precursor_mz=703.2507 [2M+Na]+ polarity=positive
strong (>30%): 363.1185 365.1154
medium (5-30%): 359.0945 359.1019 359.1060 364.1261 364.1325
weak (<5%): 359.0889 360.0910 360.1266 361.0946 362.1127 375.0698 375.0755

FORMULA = C15H21ClN4O3
PRECURSOR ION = C30H42Cl2N8NaO6+
INSTRUMENT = Bruker timsTOF Pro 2
COLLISION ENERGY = 40 eV
CCS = 264.0
